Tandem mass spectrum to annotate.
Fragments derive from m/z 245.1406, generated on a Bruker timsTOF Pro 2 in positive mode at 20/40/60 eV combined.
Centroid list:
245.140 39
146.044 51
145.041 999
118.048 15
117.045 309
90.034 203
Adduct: [M+H]+
Formula: C13H16N4O
Smiles: CN1CCN(C(=O)c2ccc3[nH]ncc3c2)CC1
